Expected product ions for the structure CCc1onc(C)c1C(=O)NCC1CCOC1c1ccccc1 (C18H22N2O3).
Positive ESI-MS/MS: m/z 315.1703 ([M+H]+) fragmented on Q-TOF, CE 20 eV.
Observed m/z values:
[138.0559,999] "C7H8NO2+"
[143.0864,177] "C11H11+"
[155.0824,95] "C7H11N2O2+"
[161.0970,63] "C11H13O+"
[167.0824,118] "C8H11N2O2+"
[315.1711,51] "C18H23N2O3+"
Ion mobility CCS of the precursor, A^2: 176.1
